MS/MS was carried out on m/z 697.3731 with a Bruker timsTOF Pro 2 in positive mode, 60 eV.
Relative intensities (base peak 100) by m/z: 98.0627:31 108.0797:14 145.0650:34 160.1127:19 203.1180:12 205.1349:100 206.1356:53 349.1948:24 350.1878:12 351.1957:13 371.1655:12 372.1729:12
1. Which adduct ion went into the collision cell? [2M+H]+
2. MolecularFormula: C22H24N2O2
3. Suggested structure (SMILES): CN(C(=O)C1CCN(C(=O)C2CC2c2ccccc2)C1)c1ccccc1
4. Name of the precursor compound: N-methyl-N-phenyl-1-(2-phenylcyclopropanecarbonyl)pyrrolidine-3-carboxamide
